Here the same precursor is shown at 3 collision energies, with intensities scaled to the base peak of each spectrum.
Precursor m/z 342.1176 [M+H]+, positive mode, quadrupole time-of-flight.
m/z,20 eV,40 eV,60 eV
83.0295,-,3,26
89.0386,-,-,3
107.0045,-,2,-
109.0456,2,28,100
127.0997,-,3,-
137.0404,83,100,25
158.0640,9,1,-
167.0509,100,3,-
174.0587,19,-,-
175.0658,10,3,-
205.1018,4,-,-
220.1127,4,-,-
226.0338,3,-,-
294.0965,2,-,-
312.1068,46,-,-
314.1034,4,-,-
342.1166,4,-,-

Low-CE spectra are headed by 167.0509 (C9H8FO2+); high-CE spectra are headed by 109.0456 (C7H6F+).
Give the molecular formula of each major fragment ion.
312.1068 C15H19FNO3S+, 175.0658 C7H13NO2S+, 174.0587 C7H12NO2S+, 167.0509 C9H8FO2+, 137.0404 C8H6FO+, 109.0456 C7H6F+, 83.0295 C5H4F+
Molecular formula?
C16H20FNO4S
Q: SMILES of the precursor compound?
O=C(CS(=O)Cc1cc(F)cc2c1OCOC2)NC1CCCC1
